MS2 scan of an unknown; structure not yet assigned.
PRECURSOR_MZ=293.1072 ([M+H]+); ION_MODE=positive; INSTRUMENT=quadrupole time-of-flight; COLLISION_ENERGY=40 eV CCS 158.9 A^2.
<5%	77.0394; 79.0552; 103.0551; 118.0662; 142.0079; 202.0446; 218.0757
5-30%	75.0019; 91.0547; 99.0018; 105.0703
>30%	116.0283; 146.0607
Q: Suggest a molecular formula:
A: C13H16N4O2S
Q: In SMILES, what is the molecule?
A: COCc1cccc(CNC(=O)Nc2nnc(C)s2)c1
